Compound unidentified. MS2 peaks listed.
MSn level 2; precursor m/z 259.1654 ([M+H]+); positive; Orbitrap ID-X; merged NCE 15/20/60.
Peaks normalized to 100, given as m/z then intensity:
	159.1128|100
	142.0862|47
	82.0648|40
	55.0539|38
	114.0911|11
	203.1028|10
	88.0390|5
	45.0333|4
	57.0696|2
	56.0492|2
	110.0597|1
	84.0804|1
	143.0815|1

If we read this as [M+H]+, the neutral should be 259.1654 - 1.0073 = 258.1581 Da.
Against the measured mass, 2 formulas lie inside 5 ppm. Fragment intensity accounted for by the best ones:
C12H22N2O4 +0.6 ppm, 100%
C13H18N6 -4.5 ppm, 32%
Discriminating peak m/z 159.1128: C12H22N2O4 explains as C7H15N2O2+; C13H18N6 has no candidate.
Fragment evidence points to C12H22N2O4; deviation +0.6 ppm, 3 rings plus double bonds.
Consistent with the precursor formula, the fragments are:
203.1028 C8H15N2O4+, loss of butene (C4H8)
159.1128 C7H15N2O2+, loss of a Boc group, as isobutene + CO2 (C5H8O2)
142.0862 C7H12NO2+, loss of C5H11NO2
114.0911 C6H12NO+, loss of C6H11NO3
88.0390 C3H6NO2+, loss of C9H17NO2
82.0648 C5H8N+, loss of C7H15NO4
55.0539 C4H7+, loss of C8H16N2O4
The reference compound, CC(C)(C)OC(=O)N1CCC(N)CC1C(=O)OC, has the formula C12H22N2O4.
